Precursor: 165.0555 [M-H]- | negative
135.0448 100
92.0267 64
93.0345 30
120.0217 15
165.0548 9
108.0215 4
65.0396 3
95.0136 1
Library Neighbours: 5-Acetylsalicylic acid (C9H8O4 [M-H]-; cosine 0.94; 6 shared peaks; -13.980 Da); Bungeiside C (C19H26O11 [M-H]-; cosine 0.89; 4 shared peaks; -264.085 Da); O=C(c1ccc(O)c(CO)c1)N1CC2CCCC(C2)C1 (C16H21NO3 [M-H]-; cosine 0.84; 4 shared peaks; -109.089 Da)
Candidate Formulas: C7H12F2S (0.0 ppm), C9H10O3 (-1.3 ppm), C4H11ClN4O (+3.8 ppm)
Formula: C9H10O3
Fragments: 135.0448 C8H7O2-, 93.0345 C6H5O-, 92.0267 C6H4O-
Class: Organic oxygen compounds > Organooxygen compounds
Name: 3,4'-Dihydroxypropiophenone
Smiles: O=C(CCO)c1ccc(O)cc1
Instrument: Orbitrap ID-X, MSn scans merged into one pseudo-MS2
Collision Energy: NCE 20/30/40/60 merged
